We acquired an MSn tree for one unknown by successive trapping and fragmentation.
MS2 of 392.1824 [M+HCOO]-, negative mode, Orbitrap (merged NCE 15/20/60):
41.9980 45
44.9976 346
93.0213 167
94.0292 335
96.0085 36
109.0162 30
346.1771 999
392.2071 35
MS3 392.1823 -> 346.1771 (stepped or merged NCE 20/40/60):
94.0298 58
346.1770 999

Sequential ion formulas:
C19H26N3O6- -(CH2O2)-> C18H24N3O4-
FORMULA: C18H25N3O4
SMILES: CCOC(=O)N1CCC(NC(=O)c2ccnc(OCC3CC3)c2)CC1
